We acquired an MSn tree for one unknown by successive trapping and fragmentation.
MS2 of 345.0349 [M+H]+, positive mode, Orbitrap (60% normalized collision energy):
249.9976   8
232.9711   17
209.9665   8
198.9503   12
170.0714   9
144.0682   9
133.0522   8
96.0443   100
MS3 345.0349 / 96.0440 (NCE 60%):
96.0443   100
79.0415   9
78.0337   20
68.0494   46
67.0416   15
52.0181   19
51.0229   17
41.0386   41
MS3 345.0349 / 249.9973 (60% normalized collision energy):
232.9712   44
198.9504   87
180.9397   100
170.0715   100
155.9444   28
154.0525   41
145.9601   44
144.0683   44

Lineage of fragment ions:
C15H14BrN4O+, minus C10H8BrN3 gives C5H6NO+
C15H14BrN4O+, minus C5H5NO gives C10H9BrN3+
Question: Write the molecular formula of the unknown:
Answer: C15H13BrN4O
Question: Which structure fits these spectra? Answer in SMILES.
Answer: N#Cc1cc(Br)cnc1N1CC(COc2cccnc2)C1
Question: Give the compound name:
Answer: 5-bromo-2-{3-[(pyridin-3-yloxy)methyl]azetidin-1-yl}pyridine-3-carbonitrile
